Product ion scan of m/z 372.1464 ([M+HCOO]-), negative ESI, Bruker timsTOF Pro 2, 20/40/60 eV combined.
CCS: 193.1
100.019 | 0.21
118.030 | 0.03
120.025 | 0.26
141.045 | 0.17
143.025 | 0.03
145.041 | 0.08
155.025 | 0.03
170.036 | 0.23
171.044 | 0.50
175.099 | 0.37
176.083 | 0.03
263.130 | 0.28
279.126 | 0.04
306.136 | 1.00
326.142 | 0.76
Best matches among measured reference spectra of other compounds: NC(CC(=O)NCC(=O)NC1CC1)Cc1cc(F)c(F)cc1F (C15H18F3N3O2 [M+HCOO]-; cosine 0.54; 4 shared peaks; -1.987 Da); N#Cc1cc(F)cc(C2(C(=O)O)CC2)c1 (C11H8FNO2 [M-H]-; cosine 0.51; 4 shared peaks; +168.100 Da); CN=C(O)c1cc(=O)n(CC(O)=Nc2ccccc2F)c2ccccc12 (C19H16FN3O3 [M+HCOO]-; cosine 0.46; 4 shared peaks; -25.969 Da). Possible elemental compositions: C12H18F5N5 (-0.1 ppm), C17H18FN5O (-4.1 ppm), C11H26ClN5O2S (-4.2 ppm), C16H23ClFN3O (-9.7 ppm); 38 CHNOPSFCl formulas within 10 ppm. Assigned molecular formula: C17H18FN5O. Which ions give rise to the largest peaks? 326.142 C17H17FN5O-, 306.136 C17H16N5O-, 175.099 C9H11N4-. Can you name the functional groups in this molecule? nitrile, urea, benzene ring, pyridine, aryl fluoride. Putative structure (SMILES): CN(C)c1ncccc1CNC(=O)NCc1ccc(C#N)cc1F. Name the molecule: 1-[(4-cyano-2-fluorophenyl)methyl]-3-{[2-(dimethylamino)pyridin-3-yl]methyl}urea.
